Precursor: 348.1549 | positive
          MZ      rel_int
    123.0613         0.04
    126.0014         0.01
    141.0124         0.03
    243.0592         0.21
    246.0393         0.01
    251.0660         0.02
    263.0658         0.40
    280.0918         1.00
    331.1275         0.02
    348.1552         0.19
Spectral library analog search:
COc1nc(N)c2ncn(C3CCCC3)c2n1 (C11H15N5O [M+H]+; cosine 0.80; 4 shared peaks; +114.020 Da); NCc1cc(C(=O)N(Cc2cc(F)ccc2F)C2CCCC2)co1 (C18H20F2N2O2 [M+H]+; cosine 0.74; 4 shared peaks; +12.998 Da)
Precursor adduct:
[M+H]+
What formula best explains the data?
C18H22FN3OS
Calculate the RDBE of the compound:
9
Which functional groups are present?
amide; primary amine; benzene ring; thiazole; aryl fluoride
Proposed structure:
NCc1nc(C(=O)N(CCc2ccc(F)cc2)C2CCCC2)cs1
Which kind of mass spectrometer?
Bruker timsTOF Pro 2
Collision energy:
20 eV
CCS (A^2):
177.4
